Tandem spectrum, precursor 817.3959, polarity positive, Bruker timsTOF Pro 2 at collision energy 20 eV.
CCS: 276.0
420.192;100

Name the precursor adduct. [2M+Na]+
Deduce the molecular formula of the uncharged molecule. C20H24FN7O
